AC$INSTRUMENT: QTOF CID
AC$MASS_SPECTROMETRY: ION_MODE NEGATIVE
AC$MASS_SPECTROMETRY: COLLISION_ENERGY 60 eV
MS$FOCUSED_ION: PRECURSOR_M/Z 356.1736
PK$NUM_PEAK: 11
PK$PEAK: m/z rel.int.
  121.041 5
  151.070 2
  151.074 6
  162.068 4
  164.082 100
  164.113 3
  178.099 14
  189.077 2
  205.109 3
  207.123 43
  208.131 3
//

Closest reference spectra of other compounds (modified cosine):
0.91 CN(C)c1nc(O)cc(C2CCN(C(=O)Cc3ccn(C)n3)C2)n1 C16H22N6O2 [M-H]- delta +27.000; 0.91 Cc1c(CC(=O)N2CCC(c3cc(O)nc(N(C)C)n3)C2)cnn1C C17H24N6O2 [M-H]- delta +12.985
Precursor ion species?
[M-H]-
Give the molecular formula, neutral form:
C18H23N5O3
Annotated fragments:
178.099 C9H12N3O-, 164.082 C8H10N3O-, 121.041 C6H5N2O-
For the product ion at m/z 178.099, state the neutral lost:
C9H10N2O2
Structure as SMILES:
Cc1oc(C2CC2)nc1C(=O)N1CCC(c2cc(O)nc(N(C)C)n2)C1
Best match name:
6-[1-(2-cyclopropyl-5-methyl-1,3-oxazole-4-carbonyl)pyrrolidin-3-yl]-2-(dimethylamino)pyrimidin-4-ol
